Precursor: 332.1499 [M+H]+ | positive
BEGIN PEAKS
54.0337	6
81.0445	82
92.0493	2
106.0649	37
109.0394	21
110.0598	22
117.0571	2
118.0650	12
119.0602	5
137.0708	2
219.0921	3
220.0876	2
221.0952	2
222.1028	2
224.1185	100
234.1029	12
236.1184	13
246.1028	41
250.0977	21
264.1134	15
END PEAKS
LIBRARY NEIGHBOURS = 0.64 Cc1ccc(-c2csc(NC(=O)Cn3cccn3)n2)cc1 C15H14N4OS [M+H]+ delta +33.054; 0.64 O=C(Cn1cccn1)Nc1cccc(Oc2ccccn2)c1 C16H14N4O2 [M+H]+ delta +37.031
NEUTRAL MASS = 331.1433
FORMULA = C19H17N5O
FRAGMENTS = 250.0977 C15H12N3O+, 246.1028 C16H12N3+, 224.1185 C14H14N3+, 106.0649 C7H8N+, 81.0445 C4H5N2+
GROUPS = amide; benzene ring; pyridine; imidazole; pyrazole
SMILES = Cc1cccn2cc(-c3ccccc3NC(=O)Cn3cccn3)nc12
INSTRUMENT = Orbitrap ID-X
COLLISION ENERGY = NCE 60%
